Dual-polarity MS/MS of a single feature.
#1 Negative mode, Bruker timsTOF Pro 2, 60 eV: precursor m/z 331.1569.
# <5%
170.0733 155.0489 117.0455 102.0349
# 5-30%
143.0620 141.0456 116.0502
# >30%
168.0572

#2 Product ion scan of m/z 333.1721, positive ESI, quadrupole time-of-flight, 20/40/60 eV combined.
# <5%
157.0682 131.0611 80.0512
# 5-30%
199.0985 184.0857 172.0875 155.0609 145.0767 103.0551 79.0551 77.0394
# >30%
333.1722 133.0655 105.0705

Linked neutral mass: 332.1642 from 331.1569 as [M-H]-; 332.1648 from 333.1721 as [M+H]+
{"formula": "C20H20N4O", "fragments": "from the [M+H]+ precursor, 199.0985 C11H11N4+, 172.0875 C10H10N3+, 155.0609 C10H7N2+, 133.0655 C9H9O+, 105.0705 C8H9+", "smiles": "Cc1cc(C)cc(C(=O)N2CCc3nc[nH]c3C2c2cccnc2)c1"}
